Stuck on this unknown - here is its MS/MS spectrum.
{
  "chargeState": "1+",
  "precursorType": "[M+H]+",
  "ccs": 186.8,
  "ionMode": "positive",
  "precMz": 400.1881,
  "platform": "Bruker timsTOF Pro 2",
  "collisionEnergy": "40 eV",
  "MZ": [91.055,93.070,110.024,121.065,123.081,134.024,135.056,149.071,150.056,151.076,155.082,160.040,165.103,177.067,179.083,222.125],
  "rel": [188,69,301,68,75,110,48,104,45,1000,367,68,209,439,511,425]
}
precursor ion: C21H26N3O5+
fragments: 222.125 C11H16N3O2+, 179.083 C9H11N2O2+, 177.067 C9H9N2O2+, 165.103 C9H13N2O+, 155.082 C7H11N2O2+, 151.076 C9H11O2+, 110.024 C5H4NO2+, 91.055 C7H7+
diagnostic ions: 91.055 = benzyl/tropylium
formula: C21H25N3O5
groups: amide; methoxy; benzene ring; pyrrolidine
smiles: COc1cccc(OC)c1CC(=O)N1CC2CC1C2c1ocnc1C(=O)N(C)C
